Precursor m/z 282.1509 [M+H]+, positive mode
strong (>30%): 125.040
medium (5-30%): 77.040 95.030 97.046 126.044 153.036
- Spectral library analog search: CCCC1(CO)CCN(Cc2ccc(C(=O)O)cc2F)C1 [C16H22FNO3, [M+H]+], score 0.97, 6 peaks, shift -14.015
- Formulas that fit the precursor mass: C10H24ClN5S (-1.7 ppm), C15H20FNO3 (+3.2 ppm), C18H19NO2 (+7.3 ppm), C8H17F2N7O2 (+8.7 ppm); 17 CHNOPSFCl formulas within 10 ppm
- Determine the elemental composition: C15H20FNO3
- Main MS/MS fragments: 153.036 C8H6FO2+, 125.040 C7H6FO+, 97.046 C6H6F+, 95.030 C6H4F+
- Mass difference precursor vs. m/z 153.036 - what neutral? C7H15NO
- Molecule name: 4-({ethyl[(oxolan-3-yl)methyl]amino}methyl)-3-fluorobenzoic acid
- In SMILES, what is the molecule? c1(F)cc(C(=O)O)ccc1CN(CC)CC1CCOC1
- Which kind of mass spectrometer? Bruker timsTOF Pro 2
- Collision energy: 60 eV
- CCS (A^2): 162.8
